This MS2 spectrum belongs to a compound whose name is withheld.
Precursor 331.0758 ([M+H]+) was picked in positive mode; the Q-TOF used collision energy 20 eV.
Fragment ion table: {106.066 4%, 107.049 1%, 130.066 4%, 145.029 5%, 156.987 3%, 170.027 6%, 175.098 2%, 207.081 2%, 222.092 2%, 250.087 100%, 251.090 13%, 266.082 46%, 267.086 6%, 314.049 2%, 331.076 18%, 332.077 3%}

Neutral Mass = 330.0674
Precursor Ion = C16H15N2O4S+
Fragments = 250.087 C16H12NO2+; 170.027 C7H8NO2S+; 145.029 C9H5O2+
Formula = C16H14N2O4S
Rdbe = 11
Groups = amide, sulfonamide, benzene ring, furan
Smiles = NS(=O)(=O)c1ccc(CNC(=O)c2cc3ccccc3o2)cc1
Name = N-[(4-sulfamoylphenyl)methyl]-1-benzofuran-2-carboxamide
